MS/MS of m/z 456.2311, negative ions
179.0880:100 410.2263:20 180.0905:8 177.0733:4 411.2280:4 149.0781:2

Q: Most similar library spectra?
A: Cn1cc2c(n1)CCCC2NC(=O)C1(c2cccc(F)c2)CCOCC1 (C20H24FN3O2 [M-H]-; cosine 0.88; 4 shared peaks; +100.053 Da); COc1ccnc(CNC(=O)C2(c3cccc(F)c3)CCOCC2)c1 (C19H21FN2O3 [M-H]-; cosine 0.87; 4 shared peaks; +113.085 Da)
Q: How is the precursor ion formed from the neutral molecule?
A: [M+HCOO]-
Q: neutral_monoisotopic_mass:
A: 411.2322
Q: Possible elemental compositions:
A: C26H34ClNO (0.0 ppm), C24H30FN3O2 (+1.7 ppm), C16H31F2N5O5 (+8.7 ppm); 58 CHNOPSFCl formulas within 10 ppm
Q: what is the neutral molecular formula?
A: C24H30FN3O2
Q: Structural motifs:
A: amide; tertiary amine; benzene ring; pyridine; piperidine; aryl fluoride
Q: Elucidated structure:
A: CC(c1ccncc1)N1CCC(NC(=O)C2(c3ccc(F)cc3)CCOCC2)CC1
Q: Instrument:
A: Bruker timsTOF Pro 2
Q: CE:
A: 40 eV
Q: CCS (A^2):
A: 210.3
